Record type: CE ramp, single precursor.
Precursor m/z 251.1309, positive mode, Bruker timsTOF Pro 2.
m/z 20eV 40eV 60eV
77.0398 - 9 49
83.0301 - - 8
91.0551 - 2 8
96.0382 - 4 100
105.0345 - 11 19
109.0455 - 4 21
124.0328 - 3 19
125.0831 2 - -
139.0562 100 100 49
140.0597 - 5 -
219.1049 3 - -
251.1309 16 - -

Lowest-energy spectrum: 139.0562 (C8H8FO+) on top. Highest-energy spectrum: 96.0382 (C6H5F+) on top.
{"adduct": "[M+H]+", "formula": "C12H15FN4O", "name": "N-[(3-fluoro-4-methoxyphenyl)methyl]-1,3-dimethyl-1H-1,2,4-triazol-5-amine", "smiles": "COc1ccc(CNc2nc(C)nn2C)cc1F"}
